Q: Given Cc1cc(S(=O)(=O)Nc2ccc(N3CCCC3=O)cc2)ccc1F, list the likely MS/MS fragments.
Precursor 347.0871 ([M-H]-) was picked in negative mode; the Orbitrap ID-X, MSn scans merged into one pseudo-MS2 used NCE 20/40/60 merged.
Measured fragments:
s 30-100% at m/z 175.0874 [C10H11N2O-]; 347.0868 [C17H16FN2O3S-].
m 5-30% at m/z 109.0459 [C7H6F-]; 283.1250; 41.9983 [CNO-]; 173.0075 [C7H6FO2S-]; 214.0909; 174.0793 [C10H10N2O-].
w 0-5% at m/z 215.0987; 106.0537 [C6H6N2-]; 63.9623 [O2S-]; 133.0406 [C7H5N2O-].
